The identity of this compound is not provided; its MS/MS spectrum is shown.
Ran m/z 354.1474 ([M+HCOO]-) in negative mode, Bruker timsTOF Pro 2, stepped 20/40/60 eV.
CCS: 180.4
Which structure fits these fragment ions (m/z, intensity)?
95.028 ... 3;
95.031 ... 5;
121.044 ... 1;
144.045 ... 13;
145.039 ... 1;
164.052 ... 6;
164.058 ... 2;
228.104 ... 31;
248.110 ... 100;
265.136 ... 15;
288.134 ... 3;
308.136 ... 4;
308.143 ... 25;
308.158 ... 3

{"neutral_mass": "309.1489", "precursor_ion": "C16H21FN3O5-", "fragments": "308.143 C15H19FN3O3-; 265.136 C14H18FN2O2-; 248.110 C14H15FNO2-; 164.052 C9H7FNO-; 144.045 C9H6NO-", "neutral_losses": "CH2O2 (formic acid from the adduct) to 308.143", "formula": "C15H20FN3O3", "rdbe": "7", "groups": "amide, urea, benzene ring, aryl fluoride", "smiles": "NC(=O)NC(CC(=O)NCC1CCCO1)c1ccccc1F"}
